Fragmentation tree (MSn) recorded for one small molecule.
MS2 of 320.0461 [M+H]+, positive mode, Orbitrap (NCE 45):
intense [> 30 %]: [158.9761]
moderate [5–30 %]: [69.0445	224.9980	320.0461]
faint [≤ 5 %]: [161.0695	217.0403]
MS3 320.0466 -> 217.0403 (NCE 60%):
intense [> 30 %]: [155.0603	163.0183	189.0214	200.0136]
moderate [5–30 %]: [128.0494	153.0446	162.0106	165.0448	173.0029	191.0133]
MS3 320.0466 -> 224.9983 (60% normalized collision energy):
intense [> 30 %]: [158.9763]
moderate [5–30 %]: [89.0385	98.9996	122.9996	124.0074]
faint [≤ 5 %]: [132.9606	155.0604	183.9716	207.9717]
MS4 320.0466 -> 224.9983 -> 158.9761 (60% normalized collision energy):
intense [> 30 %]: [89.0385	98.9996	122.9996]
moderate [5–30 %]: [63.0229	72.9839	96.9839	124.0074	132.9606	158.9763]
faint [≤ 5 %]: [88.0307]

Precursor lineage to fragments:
C14H12Cl2N5+ -(C3H4ClN2)-> C11H8ClN3+
Which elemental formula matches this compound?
C14H11Cl2N5
Assigned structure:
Clc1ccc(CNc2cc(-n3ccnc3)ncn2)c(Cl)c1
